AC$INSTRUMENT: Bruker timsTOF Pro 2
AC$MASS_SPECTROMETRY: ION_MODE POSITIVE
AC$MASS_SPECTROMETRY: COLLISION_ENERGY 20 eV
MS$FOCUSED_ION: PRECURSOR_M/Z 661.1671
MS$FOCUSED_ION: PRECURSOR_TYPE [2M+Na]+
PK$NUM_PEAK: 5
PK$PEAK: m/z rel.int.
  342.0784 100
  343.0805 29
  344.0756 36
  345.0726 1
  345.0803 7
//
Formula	C16H15ClFN3O
